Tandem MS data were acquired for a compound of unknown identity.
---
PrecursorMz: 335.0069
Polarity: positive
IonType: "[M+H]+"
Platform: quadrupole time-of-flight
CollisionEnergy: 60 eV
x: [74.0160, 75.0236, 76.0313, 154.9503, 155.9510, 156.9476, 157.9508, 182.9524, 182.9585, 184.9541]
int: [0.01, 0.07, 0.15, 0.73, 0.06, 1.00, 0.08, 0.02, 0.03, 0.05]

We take [M+H]+, so the intact neutral weighs 335.0069 - 1.0073 = 333.9996 Da.
The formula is C11H15BrN2O3S (+2.8 ppm, RDBE 5).
Formulas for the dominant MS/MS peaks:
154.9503 C6H4Br+, loss of C5H12N2O3S
76.0313 C6H4+, loss of C5H12BrN2O3S
75.0236 C6H3+, loss of C5H13BrN2O3S
Explained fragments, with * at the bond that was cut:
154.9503 *c1cccc(Br)c1
76.0313 *c1cccc(*)c1
75.0236 *c1cccc(*)c1
Structure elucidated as CNC(=O)CCN(C)S(=O)(=O)c1cccc(Br)c1; its formula is C11H15BrN2O3S.
